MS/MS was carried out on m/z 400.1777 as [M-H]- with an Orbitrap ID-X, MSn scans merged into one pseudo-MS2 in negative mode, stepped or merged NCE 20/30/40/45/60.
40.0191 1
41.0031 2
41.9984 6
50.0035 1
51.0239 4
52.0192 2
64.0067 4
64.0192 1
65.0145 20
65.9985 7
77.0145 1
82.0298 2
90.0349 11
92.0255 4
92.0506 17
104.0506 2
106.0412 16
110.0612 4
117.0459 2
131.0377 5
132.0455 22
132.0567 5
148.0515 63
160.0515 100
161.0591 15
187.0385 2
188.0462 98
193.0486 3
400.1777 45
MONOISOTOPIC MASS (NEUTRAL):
401.1852
So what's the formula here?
C23H23N5O2
Deduced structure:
Cc1nc2cc[nH]n2c(=O)c1CC(=O)N(Cc1ccccc1)C(C)c1ccccn1
